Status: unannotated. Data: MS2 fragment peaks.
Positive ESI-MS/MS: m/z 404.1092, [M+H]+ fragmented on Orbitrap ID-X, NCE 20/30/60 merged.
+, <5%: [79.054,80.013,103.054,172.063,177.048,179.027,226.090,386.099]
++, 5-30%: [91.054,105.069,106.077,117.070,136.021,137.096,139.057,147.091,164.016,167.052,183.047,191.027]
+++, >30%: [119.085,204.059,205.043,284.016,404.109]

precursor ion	C19H22N3O3S2+
formula	C19H21N3O3S2
smiles	O=S(=O)(NCCn1nc(-c2cccs2)ccc1=O)c1cc(C)c(C)cc1C
